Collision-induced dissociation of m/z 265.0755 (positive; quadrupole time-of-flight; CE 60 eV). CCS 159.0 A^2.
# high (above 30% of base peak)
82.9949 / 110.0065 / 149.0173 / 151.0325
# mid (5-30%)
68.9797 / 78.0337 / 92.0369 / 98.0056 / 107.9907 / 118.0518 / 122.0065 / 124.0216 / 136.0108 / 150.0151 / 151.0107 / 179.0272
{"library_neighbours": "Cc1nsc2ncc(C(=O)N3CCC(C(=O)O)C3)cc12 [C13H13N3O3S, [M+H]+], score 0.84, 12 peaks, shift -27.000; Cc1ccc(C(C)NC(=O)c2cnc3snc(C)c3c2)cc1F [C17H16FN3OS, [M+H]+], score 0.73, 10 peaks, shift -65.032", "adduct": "[M+H]+", "formula": "C11H12N4O2S", "fragments": "179.0272 C8H7N2OS+; 151.0325 C7H7N2S+; 149.0173 C7H5N2S+", "smiles": "CNC(=O)N(C)C(=O)c1cnc2snc(C)c2c1", "name": "1,3-dimethyl-1-{3-methyl-[1,2]thiazolo[5,4-b]pyridine-5-carbonyl}urea"}
